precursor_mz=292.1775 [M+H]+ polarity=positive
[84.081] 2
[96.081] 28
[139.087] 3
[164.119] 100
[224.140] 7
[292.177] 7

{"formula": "C14H21N5O2", "smiles": "n1cccn1CC1CCCN1Cc1nc(CCOC)no1", "instrument": "Bruker timsTOF Pro 2", "collision_energy": "20 eV", "ccs": "162.6"}
